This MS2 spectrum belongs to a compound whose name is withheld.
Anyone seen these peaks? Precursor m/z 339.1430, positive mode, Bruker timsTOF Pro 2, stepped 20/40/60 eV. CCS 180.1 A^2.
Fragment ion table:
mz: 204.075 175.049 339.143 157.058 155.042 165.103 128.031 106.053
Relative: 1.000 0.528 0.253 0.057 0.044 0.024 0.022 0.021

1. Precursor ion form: [M+H]+
2. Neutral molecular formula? C16H17F3N4O
3. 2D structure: O=C(CCN1CCc2[nH]nc(C(F)(F)F)c2C1)Nc1ccccc1
4. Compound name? N-phenyl-3-[3-(trifluoromethyl)-1H,4H,5H,6H,7H-pyrazolo[4,3-c]pyridin-5-yl]propanamide
